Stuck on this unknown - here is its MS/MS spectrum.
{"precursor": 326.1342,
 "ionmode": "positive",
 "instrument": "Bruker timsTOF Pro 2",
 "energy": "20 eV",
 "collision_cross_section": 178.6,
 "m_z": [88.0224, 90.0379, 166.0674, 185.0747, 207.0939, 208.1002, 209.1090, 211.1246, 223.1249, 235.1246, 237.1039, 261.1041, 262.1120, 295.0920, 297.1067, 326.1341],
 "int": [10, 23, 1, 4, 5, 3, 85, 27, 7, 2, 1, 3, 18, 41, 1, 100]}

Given [M+H]+, one obtains M = 326.1342 - 1.0073 = 325.1269 Da.
47 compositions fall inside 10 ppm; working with C15H20FN3O2S (+2.8 ppm; RDBE 7).
Peak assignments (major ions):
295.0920 C14H16FN2O2S+, loss of CH5N
262.1120 C14H15FN2O2+, loss of CH6NS
261.1041 C14H14FN2O2+, loss of CH7NS
223.1249 C12H16FN2O+, loss of C3H5NOS
211.1246 C11H16FN2O+, loss of C4H5NOS
209.1090 C11H14FN2O+, loss of C4H7NOS
185.0747 C8H13N2OS+, loss of C7H8FNO
90.0379 C3H8NS+, loss of C12H13FN2O2
88.0224 C3H6NS+, loss of C12H15FN2O2
Substructure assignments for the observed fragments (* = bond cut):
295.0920 *SCC(*)C(=O)N1CCN(c2ccc(F)cc2OC)CC1
262.1120 *CC(*)C(=O)N1CCN(c2ccc(F)cc2OC)CC1
261.1041 *CC(*)C(=O)N1CCN(c2ccc(F)cc2OC)CC1
211.1246 *N1CCN(c2ccc(F)cc2OC)CC1
We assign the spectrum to 1-(4-fluoro-2-methoxyphenyl)-4-(1,3-thiazolidine-4-carbonyl)piperazine, formula C15H20FN3O2S, SMILES COc1cc(F)ccc1N1CCN(C(=O)C2CSCN2)CC1.
